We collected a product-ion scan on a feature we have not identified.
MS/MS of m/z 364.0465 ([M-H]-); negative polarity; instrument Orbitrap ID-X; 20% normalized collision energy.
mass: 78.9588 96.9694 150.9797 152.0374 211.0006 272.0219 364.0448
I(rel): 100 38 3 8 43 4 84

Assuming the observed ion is [M-H]-, M is 364.0465 + 1.0073 = 365.0538 Da.
Mass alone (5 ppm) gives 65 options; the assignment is C10H13FN5O7P, error +0.3 ppm, RDBE 7.
Assign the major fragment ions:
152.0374 C5H3FN5-, loss of C5H9O7P
96.9694 H2O4P-, loss of C10H10FN5O3; dihydrogen phosphate
78.9588 O3P-, loss of C10H12FN5O4; metaphosphate
Q: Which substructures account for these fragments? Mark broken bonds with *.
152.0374 *n1cnc2c(N)nc(F)nc21
96.9694 *OP(=O)(O)O
78.9588 *P(=O)(O)O
Compound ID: fludarabine phosphate; molecular formula C10H13FN5O7P; SMILES Nc1nc(F)nc2c1ncn2C1OC(COP(=O)(O)O)C(O)C1O
Which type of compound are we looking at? Purine nucleotides / Purine ribonucleotides
